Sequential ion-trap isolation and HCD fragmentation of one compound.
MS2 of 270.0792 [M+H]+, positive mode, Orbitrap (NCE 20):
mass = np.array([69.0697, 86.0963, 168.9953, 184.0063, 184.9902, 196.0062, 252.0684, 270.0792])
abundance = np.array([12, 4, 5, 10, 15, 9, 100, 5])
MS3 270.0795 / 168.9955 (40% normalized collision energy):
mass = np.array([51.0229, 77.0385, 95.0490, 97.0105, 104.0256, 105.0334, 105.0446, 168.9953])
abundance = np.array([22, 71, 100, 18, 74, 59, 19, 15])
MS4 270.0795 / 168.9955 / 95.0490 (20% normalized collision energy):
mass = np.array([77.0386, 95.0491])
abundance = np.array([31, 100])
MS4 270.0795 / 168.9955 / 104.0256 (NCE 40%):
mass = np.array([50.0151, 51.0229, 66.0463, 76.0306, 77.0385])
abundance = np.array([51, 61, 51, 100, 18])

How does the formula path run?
C12H16NO4S+, minus C5H11NO gives C7H5O3S+, minus HO2S gives C7H4O+
What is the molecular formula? C12H15NO4S
Write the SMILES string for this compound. O=C(O)c1ccccc1S(=O)(=O)N1CCCCC1
